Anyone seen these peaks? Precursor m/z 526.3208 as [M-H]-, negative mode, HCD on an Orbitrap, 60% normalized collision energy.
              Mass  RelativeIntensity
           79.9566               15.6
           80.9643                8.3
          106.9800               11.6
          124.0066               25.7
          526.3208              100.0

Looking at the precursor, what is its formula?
C28H48NO6S-
Anyone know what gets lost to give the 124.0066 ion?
C26H42O3
Key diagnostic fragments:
124.0066 = taurine; 79.9566 = SO3 radical anion
Suggest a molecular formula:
C28H49NO6S
Canonical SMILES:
CCC1C(O)C2C3CCC(C(C)CCC(=O)NCCS(=O)(=O)O)C3(C)CCC2C2(C)CCC(O)CC12
Assigned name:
Tauro-Obeticholic acid
